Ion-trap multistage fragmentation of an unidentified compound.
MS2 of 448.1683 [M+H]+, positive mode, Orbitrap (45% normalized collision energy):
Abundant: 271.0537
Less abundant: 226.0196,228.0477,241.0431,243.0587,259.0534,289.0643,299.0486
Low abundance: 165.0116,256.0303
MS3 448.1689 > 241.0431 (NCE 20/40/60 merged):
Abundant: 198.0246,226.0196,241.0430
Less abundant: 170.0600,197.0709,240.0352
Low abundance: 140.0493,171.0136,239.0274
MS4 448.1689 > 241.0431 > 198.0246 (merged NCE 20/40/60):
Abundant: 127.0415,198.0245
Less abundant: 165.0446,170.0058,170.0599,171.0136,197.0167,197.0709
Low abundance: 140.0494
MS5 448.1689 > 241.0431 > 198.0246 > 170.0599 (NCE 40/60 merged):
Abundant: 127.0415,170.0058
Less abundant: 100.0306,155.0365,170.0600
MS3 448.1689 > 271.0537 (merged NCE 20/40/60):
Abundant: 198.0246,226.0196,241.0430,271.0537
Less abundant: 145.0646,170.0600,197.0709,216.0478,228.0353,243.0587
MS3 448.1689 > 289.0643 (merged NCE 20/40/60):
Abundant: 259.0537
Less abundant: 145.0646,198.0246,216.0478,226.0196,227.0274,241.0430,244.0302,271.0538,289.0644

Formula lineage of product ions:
C25H26N3O3S+ -(C12H17NO2)-> C13H9N2OS+ -(C2H3O)-> C11H6N2S+
C25H26N3O3S+ -(C11H15NO)-> C14H11N2O2S+
1. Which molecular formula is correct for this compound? C25H25N3O3S
2. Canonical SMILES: CCc1cccc(CC)c1NC(=O)Cn1cnc2scc(-c3ccc(OC)cc3)c2c1=O
